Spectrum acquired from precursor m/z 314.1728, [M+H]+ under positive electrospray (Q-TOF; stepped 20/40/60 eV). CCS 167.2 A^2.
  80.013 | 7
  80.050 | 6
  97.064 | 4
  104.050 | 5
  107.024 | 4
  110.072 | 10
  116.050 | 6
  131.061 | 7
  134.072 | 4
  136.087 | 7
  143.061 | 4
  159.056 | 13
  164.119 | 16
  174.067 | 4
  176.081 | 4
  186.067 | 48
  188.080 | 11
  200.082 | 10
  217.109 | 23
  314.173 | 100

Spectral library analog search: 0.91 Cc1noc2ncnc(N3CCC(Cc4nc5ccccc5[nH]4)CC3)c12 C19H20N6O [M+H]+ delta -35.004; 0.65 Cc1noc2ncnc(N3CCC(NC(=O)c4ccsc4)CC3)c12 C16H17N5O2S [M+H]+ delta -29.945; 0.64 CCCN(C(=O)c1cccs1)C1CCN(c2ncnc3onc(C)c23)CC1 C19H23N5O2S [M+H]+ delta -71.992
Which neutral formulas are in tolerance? C12H28FN3OS2 (-0.8 ppm), C15H19N7O (+1.3 ppm), C14H23F4NO2 (-3.1 ppm), C14H24ClN5O (-4.5 ppm); 28 CHNOPSFCl formulas within 10 ppm
What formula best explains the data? C15H19N7O
Deduced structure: Cc1noc2ncnc(N3CCC(Cc4nncn4C)CC3)c12
